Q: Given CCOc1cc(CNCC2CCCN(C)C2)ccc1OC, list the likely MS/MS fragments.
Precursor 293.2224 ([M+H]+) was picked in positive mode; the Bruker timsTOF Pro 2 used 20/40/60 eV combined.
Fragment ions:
[94.041, 151] <C6H6O+>, [109.065, 21] <C7H9O+>, [122.037, 208] <C7H6O2+>, [137.060, 537] <C8H9O2+>, [165.091, 1000] <C10H13O2+>, [293.223, 245] <C17H29N2O2+>
